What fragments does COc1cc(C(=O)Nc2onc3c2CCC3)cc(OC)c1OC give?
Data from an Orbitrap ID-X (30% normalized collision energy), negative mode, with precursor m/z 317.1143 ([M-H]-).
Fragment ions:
data = {71.0132: 100, 178.0500: (84, "C9H8NO3-"), 41.9980: (65, "CNO-"), 258.0998: (63, "C14H14N2O3-"), 243.0761: (52, "C13H11N2O3-"), 124.0396: 41, 52.0187: (36, "C3H2N-"), 289.0820: (29, "C14H13N2O5-"), 287.0658: (22, "C14H11N2O5-"), 122.0479: (17, "C6H6N2O-")}
